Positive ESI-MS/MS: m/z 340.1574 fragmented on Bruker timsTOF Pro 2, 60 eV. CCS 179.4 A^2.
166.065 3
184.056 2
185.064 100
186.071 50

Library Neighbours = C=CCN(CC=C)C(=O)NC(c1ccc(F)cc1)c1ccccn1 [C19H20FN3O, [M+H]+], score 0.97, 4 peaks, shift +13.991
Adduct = [M+H]+
Candidate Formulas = C20H22ClN3 (-0.3 ppm), C17H25NO4S (-0.9 ppm), C18H18FN5O (+1.7 ppm), C11H26N5O3PS (+2.1 ppm); 42 CHNOPSFCl formulas within 10 ppm
Formula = C18H18FN5O
Fragments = 186.071 C12H9FN+; 185.064 C12H8FN+
Smiles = Cc1nn(C)cc1NC(=O)NC(c1cccc(F)c1)c1ccccn1
